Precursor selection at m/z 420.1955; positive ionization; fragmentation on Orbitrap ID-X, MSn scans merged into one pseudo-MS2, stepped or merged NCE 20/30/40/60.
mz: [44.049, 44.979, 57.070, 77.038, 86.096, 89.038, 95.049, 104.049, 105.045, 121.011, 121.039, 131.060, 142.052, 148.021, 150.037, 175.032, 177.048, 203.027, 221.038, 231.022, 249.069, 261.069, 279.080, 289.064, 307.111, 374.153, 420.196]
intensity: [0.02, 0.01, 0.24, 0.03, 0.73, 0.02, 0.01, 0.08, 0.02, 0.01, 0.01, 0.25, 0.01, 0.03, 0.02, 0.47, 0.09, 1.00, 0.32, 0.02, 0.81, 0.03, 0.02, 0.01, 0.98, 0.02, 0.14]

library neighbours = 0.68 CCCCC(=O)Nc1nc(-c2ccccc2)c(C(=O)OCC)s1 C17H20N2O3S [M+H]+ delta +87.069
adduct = [M+H]+
neutral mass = 419.1879
formula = C21H29N3O4S
fragments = 307.111 C15H19N2O3S+, 249.069 C12H13N2O2S+, 203.027 C10H7N2OS+
smiles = CCOC(=O)c1sc2nc3c(cc2c1NC(=O)CNCC(C)C)COC(C)(C)C3
